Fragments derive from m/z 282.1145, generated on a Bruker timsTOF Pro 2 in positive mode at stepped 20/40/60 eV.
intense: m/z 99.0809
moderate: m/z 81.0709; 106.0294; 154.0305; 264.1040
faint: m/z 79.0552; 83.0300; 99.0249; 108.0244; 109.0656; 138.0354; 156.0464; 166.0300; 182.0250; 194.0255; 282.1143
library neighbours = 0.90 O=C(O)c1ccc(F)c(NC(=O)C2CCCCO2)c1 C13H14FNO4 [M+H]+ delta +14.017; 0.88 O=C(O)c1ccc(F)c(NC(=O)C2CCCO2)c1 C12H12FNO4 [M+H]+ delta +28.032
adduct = [M+H]+
candidate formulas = C14H16FNO4 (+3.2 ppm), C12H13F2N5O (-5.7 ppm), C9H14F3N5O2 (-9.7 ppm); 25 CHNOPSFCl formulas within 10 ppm
formula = C14H16FNO4
fragments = 264.1040 C14H15FNO3+, 166.0300 C8H5FNO2+, 156.0464 C7H7FNO2+, 154.0305 C7H5FNO2+, 138.0354 C7H5FNO+, 108.0244 C6H3FN+, 99.0809 C6H11O+, 81.0709 C6H9+
neutral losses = H2O (water) to 264.1040
smiles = CC1CC(C)C(C(=O)Nc2cc(C(=O)O)ccc2F)O1
